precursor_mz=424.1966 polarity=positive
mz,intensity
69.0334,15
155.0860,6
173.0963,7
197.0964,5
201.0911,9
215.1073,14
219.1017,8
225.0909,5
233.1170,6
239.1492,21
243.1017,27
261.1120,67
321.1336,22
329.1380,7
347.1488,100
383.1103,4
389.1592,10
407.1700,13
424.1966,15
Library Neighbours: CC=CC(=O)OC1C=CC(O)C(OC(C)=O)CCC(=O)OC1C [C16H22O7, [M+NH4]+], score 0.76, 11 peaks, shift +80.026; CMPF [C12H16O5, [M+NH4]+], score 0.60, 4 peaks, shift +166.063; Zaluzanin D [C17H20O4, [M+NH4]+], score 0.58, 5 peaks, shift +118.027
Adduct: [M+NH4]+
Neutral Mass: 406.1628
Formula: C21H26O8
Rdbe: 9
Smiles: C=C(C)C(=O)OC1C2C(=C)C(=O)OC2CC(C)C=CC(=O)C(C)(O)C1OC(C)=O
Main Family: Asteraceae
Instrument: Orbitrap ID-X
Collision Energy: NCE 15%
